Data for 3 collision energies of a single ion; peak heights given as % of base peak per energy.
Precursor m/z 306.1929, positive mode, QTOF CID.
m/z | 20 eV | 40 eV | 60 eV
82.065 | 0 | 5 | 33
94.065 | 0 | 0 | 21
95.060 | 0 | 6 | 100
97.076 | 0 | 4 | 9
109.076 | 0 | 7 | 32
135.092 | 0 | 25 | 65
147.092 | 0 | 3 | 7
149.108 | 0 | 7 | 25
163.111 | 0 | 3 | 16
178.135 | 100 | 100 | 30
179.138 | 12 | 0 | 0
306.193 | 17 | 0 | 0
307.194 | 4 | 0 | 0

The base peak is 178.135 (C10H16N3+) when the collision energy is low and 95.060 (C5H7N2+) when it is high.
{"adduct": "[M+H]+", "fragments": "178.135 C10H16N3+; 149.108 C9H13N2+; 135.092 C8H11N2+; 109.076 C6H9N2+; 95.060 C5H7N2+; 94.065 C6H8N+; 82.065 C5H8N+", "formula": "C15H23N5O2", "smiles": "COCCc1noc(CN2CCCC(c3cc(C)[nH]n3)C2)n1"}
